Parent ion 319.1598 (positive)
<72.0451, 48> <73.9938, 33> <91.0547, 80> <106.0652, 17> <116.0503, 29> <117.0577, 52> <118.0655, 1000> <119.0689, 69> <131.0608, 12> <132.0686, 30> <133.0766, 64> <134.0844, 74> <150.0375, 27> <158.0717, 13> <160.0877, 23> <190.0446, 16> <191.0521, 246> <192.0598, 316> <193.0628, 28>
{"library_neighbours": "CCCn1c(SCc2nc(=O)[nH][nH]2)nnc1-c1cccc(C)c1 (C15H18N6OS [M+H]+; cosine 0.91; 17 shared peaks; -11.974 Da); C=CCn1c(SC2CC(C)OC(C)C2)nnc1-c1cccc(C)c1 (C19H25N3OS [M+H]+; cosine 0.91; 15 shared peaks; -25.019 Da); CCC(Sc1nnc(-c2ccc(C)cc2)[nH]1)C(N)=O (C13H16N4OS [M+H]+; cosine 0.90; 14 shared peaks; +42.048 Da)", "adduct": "[M+H]+", "formula": "C16H22N4OS", "smiles": "Cc1ccc(-c2nnc(SC(C(=O)N(C)C)C(C)C)[nH]2)cc1", "instrument": "Bruker timsTOF Pro 2", "collision_energy": "60 eV", "ccs": "175.6"}
